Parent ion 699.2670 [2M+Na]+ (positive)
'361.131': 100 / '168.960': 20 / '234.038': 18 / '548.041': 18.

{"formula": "C17H23ClN2O3", "instrument": "Bruker timsTOF Pro 2", "collision_energy": "60 eV", "ccs": "246.6"}
